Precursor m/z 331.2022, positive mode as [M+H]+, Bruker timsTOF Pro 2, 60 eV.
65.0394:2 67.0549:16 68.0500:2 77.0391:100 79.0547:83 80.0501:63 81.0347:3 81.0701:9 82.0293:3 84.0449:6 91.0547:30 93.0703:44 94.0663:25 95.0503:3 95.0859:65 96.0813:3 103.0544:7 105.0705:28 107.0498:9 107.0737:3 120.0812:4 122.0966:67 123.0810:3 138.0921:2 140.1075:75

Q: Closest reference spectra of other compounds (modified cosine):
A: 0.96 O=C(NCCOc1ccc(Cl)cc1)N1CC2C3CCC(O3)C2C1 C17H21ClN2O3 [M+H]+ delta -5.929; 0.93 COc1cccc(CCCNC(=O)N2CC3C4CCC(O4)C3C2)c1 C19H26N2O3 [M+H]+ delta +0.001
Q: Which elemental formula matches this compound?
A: C19H26N2O3
Q: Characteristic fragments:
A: 77.0391 = phenyl
Q: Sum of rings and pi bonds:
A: 8
Q: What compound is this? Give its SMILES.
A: C(=O)(NC(CC)COc1ccccc1)N1CC2C3CCC(O3)C2C1
Q: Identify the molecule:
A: N-(1-phenoxybutan-2-yl)-10-oxa-4-azatricyclo[5.2.1.0,2,6]decane-4-carboxamide
